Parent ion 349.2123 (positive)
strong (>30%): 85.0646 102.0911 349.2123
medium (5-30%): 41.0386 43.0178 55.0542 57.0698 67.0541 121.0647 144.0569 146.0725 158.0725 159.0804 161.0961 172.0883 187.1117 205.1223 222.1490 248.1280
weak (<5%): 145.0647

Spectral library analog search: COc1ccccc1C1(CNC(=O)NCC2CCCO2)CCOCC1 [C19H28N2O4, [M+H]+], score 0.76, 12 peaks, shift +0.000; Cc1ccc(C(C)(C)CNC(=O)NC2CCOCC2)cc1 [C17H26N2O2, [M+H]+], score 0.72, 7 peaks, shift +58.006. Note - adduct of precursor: [M+H]+. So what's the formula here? C19H28N2O4. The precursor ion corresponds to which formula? C19H29N2O4+. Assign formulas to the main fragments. 205.1223 C13H17O2+; 159.0804 C11H11O+; 121.0647 C8H9O+; 102.0911 C5H12NO+; 85.0646 C5H9O+; 67.0541 C5H7+; 57.0698 C4H9+; 55.0542 C4H7+. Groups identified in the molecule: methoxy; urea; benzene ring. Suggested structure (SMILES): COc1ccc(C2(CNC(=O)NC3CCOCC3)CCOCC2)cc1. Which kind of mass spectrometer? Orbitrap ID-X, MSn scans merged into one pseudo-MS2. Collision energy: NCE 15/20/40/60 merged.
